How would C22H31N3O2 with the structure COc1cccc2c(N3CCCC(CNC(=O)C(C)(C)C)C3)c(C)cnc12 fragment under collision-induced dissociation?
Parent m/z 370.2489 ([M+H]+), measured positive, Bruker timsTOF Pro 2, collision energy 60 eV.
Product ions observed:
mz,intensity
159.0685,441
174.0797,794
186.0788,198
187.0872,504
188.0948,402
189.1020,250
199.0867,264
201.1031,999
213.1025,281
239.1177,224
241.1337,207
257.1652,445
